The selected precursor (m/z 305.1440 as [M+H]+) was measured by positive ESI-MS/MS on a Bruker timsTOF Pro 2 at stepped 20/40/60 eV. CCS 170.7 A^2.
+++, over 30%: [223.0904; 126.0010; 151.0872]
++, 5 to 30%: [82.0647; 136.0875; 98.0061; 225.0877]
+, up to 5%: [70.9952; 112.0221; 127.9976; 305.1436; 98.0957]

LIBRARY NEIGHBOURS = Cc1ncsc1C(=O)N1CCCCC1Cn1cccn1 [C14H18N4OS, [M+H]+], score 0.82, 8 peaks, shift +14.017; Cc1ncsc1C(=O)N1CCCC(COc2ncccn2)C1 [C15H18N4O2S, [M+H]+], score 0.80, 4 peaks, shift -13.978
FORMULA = C15H20N4OS
FRAGMENTS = 223.0904 C11H15N2OS+, 136.0875 C7H10N3+, 126.0010 C5H4NOS+, 98.0061 C4H4NS+, 82.0647 C5H8N+
SMILES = n1cc(C)cn1CC1CCCCN1C(=O)c1scnc1C
